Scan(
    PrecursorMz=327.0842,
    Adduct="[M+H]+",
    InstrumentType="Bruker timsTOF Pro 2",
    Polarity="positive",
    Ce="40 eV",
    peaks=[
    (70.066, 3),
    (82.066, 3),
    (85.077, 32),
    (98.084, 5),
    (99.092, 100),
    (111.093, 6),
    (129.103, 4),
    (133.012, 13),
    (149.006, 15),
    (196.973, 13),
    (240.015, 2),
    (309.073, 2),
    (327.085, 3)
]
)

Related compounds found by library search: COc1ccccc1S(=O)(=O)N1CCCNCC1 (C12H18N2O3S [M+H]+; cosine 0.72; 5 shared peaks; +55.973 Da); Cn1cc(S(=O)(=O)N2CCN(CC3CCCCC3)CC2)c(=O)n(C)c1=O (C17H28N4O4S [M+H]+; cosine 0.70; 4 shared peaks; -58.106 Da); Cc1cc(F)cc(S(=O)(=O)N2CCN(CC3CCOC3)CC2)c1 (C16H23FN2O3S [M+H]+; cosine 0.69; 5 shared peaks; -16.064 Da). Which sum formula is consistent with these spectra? C14H18N2O3S2. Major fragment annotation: 196.973 C8H5O2S2+; 133.012 C8H5S+; 111.093 C6H11N2+; 99.092 C5H11N2+; 85.077 C4H9N2+. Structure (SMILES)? CN1CCN(S(=O)(=O)c2csc3ccccc23)C(CO)C1.
